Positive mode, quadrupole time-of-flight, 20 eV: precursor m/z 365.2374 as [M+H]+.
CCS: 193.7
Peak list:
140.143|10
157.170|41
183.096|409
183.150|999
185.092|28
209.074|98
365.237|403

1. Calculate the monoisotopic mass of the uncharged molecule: 364.2297
2. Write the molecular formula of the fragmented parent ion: C19H33N4OS+
3. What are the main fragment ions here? 209.074 C10H13N2OS+; 183.150 C10H19N2O+; 183.096 C9H15N2S+; 157.170 C9H21N2+
4. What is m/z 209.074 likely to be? C10H13N2OS+
5. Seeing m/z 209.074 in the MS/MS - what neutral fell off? C9H20N2
6. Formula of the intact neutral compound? C19H32N4OS
7. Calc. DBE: 6
8. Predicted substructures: tertiary amine; urea; piperidine; thiazole
9. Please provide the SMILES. CC(C)CN1CCC(NC(=O)NCCc2nc3c(s2)CCCC3)CC1
